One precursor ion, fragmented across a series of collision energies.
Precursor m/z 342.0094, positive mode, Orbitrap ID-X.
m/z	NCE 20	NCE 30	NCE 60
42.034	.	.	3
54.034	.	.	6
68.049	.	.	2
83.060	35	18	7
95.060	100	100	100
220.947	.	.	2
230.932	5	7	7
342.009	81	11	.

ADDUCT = [M+H]+
FORMULA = C12H12IN3O
SMILES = Cn1cc(CNC(=O)c2cccc(I)c2)cn1
